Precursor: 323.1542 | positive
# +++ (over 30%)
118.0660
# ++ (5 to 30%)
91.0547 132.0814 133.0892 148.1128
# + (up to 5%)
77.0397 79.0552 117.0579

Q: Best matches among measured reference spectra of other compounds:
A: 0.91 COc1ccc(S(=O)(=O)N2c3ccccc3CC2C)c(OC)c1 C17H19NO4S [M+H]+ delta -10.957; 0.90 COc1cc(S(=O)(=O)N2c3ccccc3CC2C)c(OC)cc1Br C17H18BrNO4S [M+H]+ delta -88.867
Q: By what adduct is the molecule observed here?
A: [M+H]+
Q: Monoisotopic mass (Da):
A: 322.1463
Q: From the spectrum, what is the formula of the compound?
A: C15H22N4O2S
Q: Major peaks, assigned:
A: 148.1128 C10H14N+, 133.0892 C9H11N+, 132.0814 C9H10N+, 118.0660 C8H8N+, 91.0547 C7H7+
Q: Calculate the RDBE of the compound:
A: 7
Q: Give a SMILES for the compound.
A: Cc1nc(S(=O)(=O)NC(C)c2ccccc2N(C)C)cn1C
Q: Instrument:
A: Bruker timsTOF Pro 2
Q: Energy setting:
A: 60 eV
Q: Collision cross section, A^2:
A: 171.9
